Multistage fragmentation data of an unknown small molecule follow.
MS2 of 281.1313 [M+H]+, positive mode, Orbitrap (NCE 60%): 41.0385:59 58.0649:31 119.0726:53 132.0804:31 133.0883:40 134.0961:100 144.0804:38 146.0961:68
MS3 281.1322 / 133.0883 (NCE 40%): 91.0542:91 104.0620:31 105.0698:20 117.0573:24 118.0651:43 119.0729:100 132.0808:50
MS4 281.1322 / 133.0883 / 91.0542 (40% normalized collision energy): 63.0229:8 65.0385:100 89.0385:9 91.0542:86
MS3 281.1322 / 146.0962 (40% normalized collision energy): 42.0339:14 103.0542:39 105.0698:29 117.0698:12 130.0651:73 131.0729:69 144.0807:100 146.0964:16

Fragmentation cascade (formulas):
C14H21N2O2S+, minus C5H10NO2S gives C9H11N+, minus C2H4N gives C7H7+
C14H21N2O2S+, minus C4H9NO2S gives C10H12N+
So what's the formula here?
C14H20N2O2S
Enter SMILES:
CN1CCN(S(=O)(=O)C2CC2)C(c2ccccc2)C1
